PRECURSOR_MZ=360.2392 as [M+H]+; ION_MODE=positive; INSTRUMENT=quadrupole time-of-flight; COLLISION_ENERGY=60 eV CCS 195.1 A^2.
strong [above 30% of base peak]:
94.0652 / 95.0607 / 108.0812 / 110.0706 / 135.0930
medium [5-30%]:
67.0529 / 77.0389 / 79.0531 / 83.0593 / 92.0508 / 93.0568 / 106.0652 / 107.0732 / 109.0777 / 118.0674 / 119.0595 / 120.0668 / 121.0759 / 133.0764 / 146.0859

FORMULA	C19H29N5O2
SMILES	Cc1c(NCC2CCCOC2c2cnn(C)c2)cnn1C1CCOCC1
NAME	5-methyl-N-{[(2R,3S)-2-(1-methyl-1H-pyrazol-4-yl)oxan-3-yl]methyl}-1-(oxan-4-yl)-1H-pyrazol-4-amine
